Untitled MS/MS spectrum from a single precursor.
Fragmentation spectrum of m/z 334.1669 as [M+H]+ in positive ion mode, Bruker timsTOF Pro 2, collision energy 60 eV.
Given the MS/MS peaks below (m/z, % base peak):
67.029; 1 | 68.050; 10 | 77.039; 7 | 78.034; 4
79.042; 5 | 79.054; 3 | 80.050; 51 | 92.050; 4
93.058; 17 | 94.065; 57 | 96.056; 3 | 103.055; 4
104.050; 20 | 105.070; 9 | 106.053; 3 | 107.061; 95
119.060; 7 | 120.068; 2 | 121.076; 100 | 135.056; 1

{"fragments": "121.076 C7H9N2+, 107.061 C6H7N2+, 94.065 C6H8N+", "diagnostic_ions": "77.039 = phenyl", "formula": "C19H19N5O", "smiles": "Nc1nccnc1C(=O)N(CCc1ccccc1)Cc1ccncc1"}
